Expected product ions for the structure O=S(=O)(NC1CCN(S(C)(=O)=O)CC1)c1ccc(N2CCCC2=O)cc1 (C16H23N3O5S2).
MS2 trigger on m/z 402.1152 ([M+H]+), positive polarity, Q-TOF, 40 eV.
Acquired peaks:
160.0760 1.00 = C10H10NO+
176.0712 0.48
162.0586 0.24 = C6H12NO2S+
224.0378 0.23 = C10H10NO3S+
84.0812 0.20 = C5H10N+
108.0119 0.09 = C2H6NO2S+
188.0823 0.09
241.0648 0.03 = C10H13N2O3S+
Collision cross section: 182.8
